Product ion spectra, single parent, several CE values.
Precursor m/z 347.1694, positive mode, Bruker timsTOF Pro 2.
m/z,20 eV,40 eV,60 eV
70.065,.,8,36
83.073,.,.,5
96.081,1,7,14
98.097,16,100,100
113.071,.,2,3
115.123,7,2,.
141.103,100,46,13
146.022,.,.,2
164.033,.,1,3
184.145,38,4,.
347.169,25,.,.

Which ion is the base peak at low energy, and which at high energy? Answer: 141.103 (C7H13N2O+) and 98.097 (C6H12N+), respectively.
Q: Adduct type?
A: [M+H]+
Q: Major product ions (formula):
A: 184.145 C9H18N3O+; 141.103 C7H13N2O+; 98.097 C6H12N+; 96.081 C6H10N+; 70.065 C4H8N+
Q: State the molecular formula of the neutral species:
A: C15H21F3N4O2
Q: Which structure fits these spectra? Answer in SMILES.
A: CN1CCC(NC(=O)NCCOc2ccc(C(F)(F)F)cn2)CC1
